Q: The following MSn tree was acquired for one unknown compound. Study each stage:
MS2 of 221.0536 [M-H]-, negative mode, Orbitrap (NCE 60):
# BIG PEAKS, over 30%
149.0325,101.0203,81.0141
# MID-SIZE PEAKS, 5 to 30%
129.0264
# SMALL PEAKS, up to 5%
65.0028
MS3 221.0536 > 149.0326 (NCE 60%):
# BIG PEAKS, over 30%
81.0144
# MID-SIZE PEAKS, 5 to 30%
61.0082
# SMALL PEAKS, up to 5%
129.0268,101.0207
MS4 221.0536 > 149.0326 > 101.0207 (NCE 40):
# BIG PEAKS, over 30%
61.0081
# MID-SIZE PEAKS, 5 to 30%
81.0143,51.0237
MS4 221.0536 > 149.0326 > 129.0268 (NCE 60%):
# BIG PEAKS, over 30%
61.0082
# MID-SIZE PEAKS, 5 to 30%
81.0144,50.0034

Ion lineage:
C8H8F3N2O2- -(C3H4O2)-> C5H4F3N2- -(FHN2)-> C5H3F2-
C8H8F3N2O2- -(C3H4O2)-> C5H4F3N2- -(FH)-> C5H3F2N2-
From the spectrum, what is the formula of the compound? C8H9F3N2O2
SMILES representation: Cc1cc(C(F)(F)F)nn1CCC(=O)O
